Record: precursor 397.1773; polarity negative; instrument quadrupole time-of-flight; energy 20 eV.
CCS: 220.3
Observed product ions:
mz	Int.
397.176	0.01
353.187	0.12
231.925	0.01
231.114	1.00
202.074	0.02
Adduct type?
[M-H]-
Provide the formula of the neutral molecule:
C22H26N2O5
Interpreted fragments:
353.187 C21H25N2O3-; 231.114 C13H15N2O2-
RDBE:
11
Please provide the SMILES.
CCC1(c2ccc(NC(=O)C3(C(=O)O)CC4(CCC4)C3)cc2)CCC(=O)NC1=O
